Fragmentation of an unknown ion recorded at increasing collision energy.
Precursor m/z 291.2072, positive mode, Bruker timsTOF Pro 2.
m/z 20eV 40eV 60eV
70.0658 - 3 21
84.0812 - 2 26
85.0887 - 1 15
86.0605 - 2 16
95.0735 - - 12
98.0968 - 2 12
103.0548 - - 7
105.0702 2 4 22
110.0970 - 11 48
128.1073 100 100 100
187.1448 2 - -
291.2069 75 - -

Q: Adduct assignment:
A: [M+H]+
Q: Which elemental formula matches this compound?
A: C17H26N2O2
Q: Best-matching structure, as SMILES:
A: CC1CN(CCC(=O)NC(C)c2ccccc2)CC(C)O1
